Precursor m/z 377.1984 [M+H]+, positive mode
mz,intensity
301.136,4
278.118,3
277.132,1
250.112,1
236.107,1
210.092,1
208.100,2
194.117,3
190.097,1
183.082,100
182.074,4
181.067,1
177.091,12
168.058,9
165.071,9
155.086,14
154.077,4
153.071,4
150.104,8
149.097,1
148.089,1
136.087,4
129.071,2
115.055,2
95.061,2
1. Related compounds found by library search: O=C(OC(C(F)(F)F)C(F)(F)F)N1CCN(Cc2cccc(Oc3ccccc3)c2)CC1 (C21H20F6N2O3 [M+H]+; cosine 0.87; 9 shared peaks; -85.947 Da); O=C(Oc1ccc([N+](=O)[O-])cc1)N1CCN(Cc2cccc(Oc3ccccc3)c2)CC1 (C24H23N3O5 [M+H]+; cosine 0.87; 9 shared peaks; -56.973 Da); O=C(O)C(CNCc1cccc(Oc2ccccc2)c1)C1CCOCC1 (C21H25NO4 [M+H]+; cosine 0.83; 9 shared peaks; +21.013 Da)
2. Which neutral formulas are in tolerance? C19H33FO2S2 (+1.4 ppm), C12H31ClFN6O2P (-2.0 ppm), C22H24N4O2 (+3.2 ppm); 65 CHNOPSFCl formulas within 10 ppm
3. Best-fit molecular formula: C22H24N4O2
4. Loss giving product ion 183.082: C9H14N4O
5. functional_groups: lactam; secondary amine; benzene ring; pyrazole
6. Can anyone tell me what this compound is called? (5R,6S)-6-(1-methyl-1H-pyrazol-4-yl)-5-{[(3-phenoxyphenyl)methyl]amino}piperidin-2-one
7. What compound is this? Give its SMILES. n1cc(C2NC(=O)CCC2NCc2cccc(Oc3ccccc3)c2)cn1C
8. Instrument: Bruker timsTOF Pro 2
9. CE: 40 eV
10. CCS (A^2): 195.1
